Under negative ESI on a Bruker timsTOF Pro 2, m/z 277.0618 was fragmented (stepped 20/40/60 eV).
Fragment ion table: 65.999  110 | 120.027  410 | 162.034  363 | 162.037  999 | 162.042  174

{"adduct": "[M-H]-", "neutral_mass": "278.0703", "candidate_formulas": "C7H12FN6O3P (-0.6 ppm), C12H14F3O2P (+2.6 ppm), C10H16Cl2N4O (-3.7 ppm), C13H11FN2O4 (-4.3 ppm), C16H13ClF2 (+6.1 ppm); 41 CHNOPSFCl formulas within 10 ppm", "formula": "C13H11FN2O4", "smiles": "O=C(O)CCNC(=O)c1cc(-c2ccc(F)cc2)on1", "name": "3-{[5-(4-fluorophenyl)-1,2-oxazol-3-yl]formamido}propanoic acid"}
